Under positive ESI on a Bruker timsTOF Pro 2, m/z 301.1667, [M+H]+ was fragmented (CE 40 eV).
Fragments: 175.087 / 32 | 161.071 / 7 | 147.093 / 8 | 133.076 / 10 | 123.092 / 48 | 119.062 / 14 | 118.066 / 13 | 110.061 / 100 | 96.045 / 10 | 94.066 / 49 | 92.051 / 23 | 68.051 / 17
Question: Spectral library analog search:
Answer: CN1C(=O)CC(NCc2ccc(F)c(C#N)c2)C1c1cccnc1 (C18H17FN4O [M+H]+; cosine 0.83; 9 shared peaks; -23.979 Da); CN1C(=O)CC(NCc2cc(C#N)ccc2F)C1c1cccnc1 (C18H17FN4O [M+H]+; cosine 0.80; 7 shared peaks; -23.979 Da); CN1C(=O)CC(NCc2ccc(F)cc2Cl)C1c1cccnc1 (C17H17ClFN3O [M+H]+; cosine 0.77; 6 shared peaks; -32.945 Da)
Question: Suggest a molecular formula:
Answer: C16H20N4O2
Question: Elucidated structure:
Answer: N(Cc1c(C)noc1C)C1CC(=O)N(C)C1c1cccnc1
